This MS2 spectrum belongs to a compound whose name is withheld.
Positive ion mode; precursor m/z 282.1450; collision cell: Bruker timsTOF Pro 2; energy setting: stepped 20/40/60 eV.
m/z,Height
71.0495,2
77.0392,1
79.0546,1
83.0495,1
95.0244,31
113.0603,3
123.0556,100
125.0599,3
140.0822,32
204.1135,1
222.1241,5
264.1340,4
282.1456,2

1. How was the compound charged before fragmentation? [M+H]+
2. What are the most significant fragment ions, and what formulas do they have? 264.1340 C13H18N3O3+, 222.1241 C11H16N3O2+, 140.0822 C6H10N3O+, 123.0556 C6H7N2O+, 95.0244 C4H3N2O+
3. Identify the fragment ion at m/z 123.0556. C6H7N2O+
4. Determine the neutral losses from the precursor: H2O (water) to 264.1340; C2H4O2 (acetic acid) to 222.1241
5. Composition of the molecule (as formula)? C13H19N3O4
6. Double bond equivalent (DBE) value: 6
7. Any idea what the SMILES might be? CCn1ccc(C(=O)NC2(CC(=O)O)CCOCC2)n1
